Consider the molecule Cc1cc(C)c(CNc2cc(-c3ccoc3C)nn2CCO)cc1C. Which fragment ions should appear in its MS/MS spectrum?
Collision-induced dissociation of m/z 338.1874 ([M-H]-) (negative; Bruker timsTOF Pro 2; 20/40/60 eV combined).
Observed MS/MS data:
161.061	25
176.082	34
188.083	36
206.094	4
294.162	4
308.177	18
320.177	100
338.188	50
CCS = 193.6
